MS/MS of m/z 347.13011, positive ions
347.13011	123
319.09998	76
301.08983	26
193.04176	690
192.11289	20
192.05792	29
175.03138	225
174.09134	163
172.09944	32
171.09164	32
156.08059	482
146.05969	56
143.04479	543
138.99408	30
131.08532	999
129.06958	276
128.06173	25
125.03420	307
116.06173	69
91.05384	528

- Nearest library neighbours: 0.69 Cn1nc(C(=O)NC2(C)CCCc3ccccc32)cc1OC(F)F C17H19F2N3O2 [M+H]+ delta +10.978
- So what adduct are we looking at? [M+H]+
- Candidate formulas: C14H22F4O3S (+0.7 ppm), C20H23FS2 (+0.9 ppm), C17H16F2N4O2 (-3.8 ppm); 42 CHNOPSFCl formulas within 5 ppm
- Neutral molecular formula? C17H16F2N4O2
- Are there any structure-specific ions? 91.05384 = benzyl/tropylium
- Any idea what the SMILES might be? Cn1nc(-c2nc(C3CCCc4ccccc43)no2)cc1OC(F)F
- Instrument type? Orbitrap ID-X
- CE: NCE 20/30/60 merged
